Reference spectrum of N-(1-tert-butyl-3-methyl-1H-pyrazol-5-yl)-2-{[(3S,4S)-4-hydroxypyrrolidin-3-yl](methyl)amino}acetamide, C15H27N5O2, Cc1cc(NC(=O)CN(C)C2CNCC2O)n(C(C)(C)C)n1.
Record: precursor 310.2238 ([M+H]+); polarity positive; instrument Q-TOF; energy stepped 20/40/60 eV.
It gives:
Intense | 129.103 [C6H13N2O+],254.162 [C11H20N5O2+]
Moderate | 84.045 [C4H6NO+],85.076 [C4H9N2+],98.072 [C4H8N3+],100.077 [C5H10NO+],310.223 [C15H28N5O2+]
Faint | 68.050 [C4H6N+],72.082 [C4H10N+],86.060 [C4H8NO+],110.072 [C5H8N3+],111.093 [C6H11N2+],138.067 [C6H8N3O+],169.109 [C7H13N4O+]
Collision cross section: 179.9
